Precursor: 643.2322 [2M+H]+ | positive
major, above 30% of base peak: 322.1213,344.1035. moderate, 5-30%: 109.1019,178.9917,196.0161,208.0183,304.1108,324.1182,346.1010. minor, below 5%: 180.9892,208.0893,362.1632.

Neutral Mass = 321.1132
Formula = C17H20ClNO3
Smiles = O=C(NCC1CCCC(CO)C1)c1cc2cc(Cl)ccc2o1
Instrument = Bruker timsTOF Pro 2
Collision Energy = 20/40/60 eV combined
Ccs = 242.4
